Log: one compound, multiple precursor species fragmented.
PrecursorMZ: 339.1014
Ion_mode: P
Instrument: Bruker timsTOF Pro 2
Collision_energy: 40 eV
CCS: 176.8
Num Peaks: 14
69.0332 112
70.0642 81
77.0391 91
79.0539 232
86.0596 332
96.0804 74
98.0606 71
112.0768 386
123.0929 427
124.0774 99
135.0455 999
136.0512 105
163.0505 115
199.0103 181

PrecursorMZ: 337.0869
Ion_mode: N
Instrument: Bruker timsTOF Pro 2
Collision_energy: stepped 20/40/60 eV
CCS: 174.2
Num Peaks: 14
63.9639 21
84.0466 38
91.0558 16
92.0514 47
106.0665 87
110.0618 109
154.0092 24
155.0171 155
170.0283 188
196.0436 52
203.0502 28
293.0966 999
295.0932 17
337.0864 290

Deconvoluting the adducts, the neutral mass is 338.0941 from 339.1014 as [M+H]+, 338.0942 from 337.0869 as [M-H]-.
- From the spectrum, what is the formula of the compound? C15H18N2O5S
- Key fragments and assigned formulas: from the [M-H]- precursor, 293.0966 C14H17N2O3S-, 170.0283 C7H8NO2S-, 155.0171 C7H7O2S-, 110.0618 C6H8NO-, 106.0665 C7H8N-
- Structure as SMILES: Cc1cc(S(=O)(=O)N2CC(N3CCCC3=O)C2)ccc1C(=O)O
